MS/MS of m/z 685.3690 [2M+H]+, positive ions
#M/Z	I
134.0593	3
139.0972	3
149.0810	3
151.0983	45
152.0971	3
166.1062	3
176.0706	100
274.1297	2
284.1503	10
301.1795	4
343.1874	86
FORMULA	C17H22N6O2
FRAGMENTS	343.1874 C17H23N6O2+; 284.1503 C15H18N5O+; 176.0706 C10H10NO2+; 151.0983 C7H11N4+; 134.0593 C8H8NO+
SMILES	c1(CNC(C)=O)cccc(C(=O)N2CCCC2c2nc(N)n(C)n2)c1
NAME	N-({3-[2-(5-amino-1-methyl-1H-1,2,4-triazol-3-yl)pyrrolidine-1-carbonyl]phenyl}methyl)acetamide
INSTRUMENT	Bruker timsTOF Pro 2
COLLISION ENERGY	60 eV
CCS	250.7
